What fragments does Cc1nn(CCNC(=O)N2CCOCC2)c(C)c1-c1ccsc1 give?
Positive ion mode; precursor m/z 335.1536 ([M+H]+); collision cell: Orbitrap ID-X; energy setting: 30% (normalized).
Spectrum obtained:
{279.093,46  262.066,158  248.087,999 [C12H14N3OS+]  236.087,143 [C11H14N3OS+]  207.060,31  157.098,86 [C7H13N2O2+]  88.076,21 [C4H10NO+]  70.065,27 [C4H8N+]}
